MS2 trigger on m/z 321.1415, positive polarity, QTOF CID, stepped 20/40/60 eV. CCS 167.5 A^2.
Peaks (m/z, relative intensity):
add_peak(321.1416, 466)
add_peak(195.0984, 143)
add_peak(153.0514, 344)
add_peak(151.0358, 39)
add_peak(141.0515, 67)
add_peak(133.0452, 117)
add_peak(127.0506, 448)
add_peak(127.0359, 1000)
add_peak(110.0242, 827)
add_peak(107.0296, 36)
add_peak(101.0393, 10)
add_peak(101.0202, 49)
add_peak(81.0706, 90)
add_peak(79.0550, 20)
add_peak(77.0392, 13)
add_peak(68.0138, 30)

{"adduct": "[M+H]+", "neutral_mass": "320.1336", "fragments": "195.0984 C12H13F2+; 153.0514 C9H7F2+; 141.0515 C8H7F2+; 133.0452 C9H6F+; 127.0506 C5H7N2O2+; 127.0359 C7H5F2+; 110.0242 C5H4NO2+; 81.0706 C6H9+", "formula": "C17H18F2N2O2", "smiles": "c1(F)cccc(C2(CNC(=O)c3ncoc3C)CCCC2)c1F", "name": "N-{[1-(2,3-difluorophenyl)cyclopentyl]methyl}-5-methyl-1,3-oxazole-4-carboxamide"}
